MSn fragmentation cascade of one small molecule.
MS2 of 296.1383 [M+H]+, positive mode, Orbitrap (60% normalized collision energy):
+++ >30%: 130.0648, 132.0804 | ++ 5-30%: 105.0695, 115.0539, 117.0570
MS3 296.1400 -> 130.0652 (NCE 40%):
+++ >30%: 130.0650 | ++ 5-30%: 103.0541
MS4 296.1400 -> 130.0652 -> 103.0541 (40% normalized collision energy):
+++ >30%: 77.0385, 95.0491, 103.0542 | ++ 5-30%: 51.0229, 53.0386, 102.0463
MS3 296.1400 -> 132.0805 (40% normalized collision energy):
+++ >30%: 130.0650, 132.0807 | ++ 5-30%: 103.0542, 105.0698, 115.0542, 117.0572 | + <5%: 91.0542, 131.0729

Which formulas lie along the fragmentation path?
C17H18N3O2+ -(C8H10N2O2)-> C9H8N+ -(CHN)-> C8H7+
C17H18N3O2+ -(C8H8N2O2)-> C9H10N+
Q: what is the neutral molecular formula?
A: C17H17N3O2
Q: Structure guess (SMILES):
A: NC(=O)c1ccc(NC(=O)C2Cc3ccccc3CN2)cc1
